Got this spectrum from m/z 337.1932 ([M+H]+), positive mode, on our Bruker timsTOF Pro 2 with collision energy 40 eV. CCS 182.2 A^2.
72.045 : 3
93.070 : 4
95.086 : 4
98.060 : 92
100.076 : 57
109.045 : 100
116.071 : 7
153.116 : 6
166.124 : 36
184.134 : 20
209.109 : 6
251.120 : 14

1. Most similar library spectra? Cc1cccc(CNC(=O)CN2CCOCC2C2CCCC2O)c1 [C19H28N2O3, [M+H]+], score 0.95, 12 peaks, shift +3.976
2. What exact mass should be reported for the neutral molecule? 336.1849
3. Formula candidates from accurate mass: C11H25FN8OS (+0.9 ppm), C18H25FN2O3 (+3.0 ppm), C17H33ClO2S (-9.1 ppm); 33 CHNOPSFCl formulas within 10 ppm
4. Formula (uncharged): C18H25FN2O3
5. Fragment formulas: 109.045 C7H6F+; 100.076 C5H10NO+; 98.060 C5H8NO+
6. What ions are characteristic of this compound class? 109.045 = fluorobenzyl, 100.076 = methylene-morpholinium
7. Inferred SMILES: O=C(CN1CCOCC1C1CCCC1O)NCc1ccc(F)cc1
